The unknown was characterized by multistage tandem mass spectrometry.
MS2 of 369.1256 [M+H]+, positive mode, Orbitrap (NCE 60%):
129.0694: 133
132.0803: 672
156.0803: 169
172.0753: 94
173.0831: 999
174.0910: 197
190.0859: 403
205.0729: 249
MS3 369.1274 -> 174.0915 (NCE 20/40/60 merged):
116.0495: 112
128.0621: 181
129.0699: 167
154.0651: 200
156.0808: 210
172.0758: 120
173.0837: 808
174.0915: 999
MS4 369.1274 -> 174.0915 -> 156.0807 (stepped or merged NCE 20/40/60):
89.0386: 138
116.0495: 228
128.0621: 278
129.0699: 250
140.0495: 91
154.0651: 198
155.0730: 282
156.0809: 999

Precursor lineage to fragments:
C20H21N2O3S+ -(C9H9NO2S)-> C11H12NO+ -(H2O)-> C11H10N+
1. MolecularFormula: C20H20N2O3S
2. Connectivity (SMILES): Cc1cc(=O)[nH]c2c(C)cc(S(=O)(=O)N3CCc4ccccc4C3)cc12
3. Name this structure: 6-(3,4-dihydroisoquinolin-2(1H)-ylsulfonyl)-4,8-dimethylquinolin-2(1H)-one
